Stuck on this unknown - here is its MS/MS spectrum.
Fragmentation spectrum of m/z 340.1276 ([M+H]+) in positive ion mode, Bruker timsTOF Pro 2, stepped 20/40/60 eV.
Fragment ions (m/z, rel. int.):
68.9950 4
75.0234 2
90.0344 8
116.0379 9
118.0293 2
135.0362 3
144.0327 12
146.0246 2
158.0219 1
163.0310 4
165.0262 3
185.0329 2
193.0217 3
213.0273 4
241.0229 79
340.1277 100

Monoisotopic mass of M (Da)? 339.1195. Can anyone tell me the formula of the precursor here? C16H17F3N3O2+. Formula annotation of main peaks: 241.0229 C10H4F3N2O2+; 213.0273 C9H4F3N2O+; 90.0344 C6H4N+; 68.9950 CF3+. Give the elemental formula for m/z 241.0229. C10H4F3N2O2+. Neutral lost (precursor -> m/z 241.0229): C6H13N. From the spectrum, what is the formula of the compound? C16H16F3N3O2. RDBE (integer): 9. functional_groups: amide, benzene ring, trifluoromethyl. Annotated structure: c1(C(=O)N2CCCCCC2)ccc(-c2noc(C(F)(F)F)n2)cc1.
